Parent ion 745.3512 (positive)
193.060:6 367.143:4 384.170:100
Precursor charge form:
[2M+Na]+
Molecular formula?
C19H24FN3O3
Instrument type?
Bruker timsTOF Pro 2
CE:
60 eV
Collision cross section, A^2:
265.8
